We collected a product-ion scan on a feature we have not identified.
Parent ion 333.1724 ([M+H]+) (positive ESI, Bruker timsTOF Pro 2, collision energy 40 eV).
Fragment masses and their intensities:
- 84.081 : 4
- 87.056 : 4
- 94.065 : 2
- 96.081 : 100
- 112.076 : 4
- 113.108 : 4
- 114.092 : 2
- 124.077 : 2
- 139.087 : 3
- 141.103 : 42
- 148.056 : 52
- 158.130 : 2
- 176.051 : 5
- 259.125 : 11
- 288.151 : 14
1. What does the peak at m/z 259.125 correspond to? C15H16FN2O+
2. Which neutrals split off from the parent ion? CH3NO (formamide (or NH3 + CO)) to 288.151
3. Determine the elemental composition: C17H21FN4O2
4. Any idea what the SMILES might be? NC(=O)CN1CCCC(NC(=O)Cc2c[nH]c3cc(F)ccc23)C1
